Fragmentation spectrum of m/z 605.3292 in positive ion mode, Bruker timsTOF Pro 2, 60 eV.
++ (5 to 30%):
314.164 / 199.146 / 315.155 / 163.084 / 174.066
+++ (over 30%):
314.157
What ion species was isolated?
[2M+Na]+
Provide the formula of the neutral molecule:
C14H21N5O2
Fragment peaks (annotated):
174.066 C9H8N3O+; 163.084 C7H12N2NaO+
What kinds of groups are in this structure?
lactam; urea; pyrazole
Translate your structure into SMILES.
CC(NC(=O)N1CC(=O)N(CC2CC2)C1)c1ccn(C)n1
